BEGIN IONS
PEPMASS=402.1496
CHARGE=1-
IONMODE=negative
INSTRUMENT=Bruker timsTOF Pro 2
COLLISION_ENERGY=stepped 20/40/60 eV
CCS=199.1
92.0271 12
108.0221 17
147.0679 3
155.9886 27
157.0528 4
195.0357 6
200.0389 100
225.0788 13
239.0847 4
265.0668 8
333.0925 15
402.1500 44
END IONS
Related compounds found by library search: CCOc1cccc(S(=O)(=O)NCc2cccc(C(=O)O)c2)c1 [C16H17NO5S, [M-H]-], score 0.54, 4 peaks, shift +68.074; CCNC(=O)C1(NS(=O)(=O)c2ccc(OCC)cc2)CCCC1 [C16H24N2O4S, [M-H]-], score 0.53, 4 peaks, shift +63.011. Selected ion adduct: [M-H]-. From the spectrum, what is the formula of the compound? C20H25N3O4S. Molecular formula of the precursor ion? C20H24N3O4S-. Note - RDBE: 10. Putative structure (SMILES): CN(C)S(=O)(=O)c1ccc(N2CCOCC2)c(C(=O)NCc2ccccc2)c1.
